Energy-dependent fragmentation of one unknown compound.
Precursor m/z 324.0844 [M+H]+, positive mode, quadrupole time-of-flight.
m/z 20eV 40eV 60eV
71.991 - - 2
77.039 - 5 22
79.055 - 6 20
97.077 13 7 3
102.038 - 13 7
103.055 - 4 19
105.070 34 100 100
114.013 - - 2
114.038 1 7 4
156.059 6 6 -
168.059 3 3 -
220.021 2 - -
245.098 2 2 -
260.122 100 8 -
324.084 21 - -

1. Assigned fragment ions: 105.070 C8H9+, 103.055 C8H7+, 79.055 C6H7+, 77.039 C6H5+
2. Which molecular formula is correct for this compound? C14H17N3O2S2
3. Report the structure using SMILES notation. Cc1ccc(CS(=O)(=O)c2nnc(N3CCCC3)s2)cc1
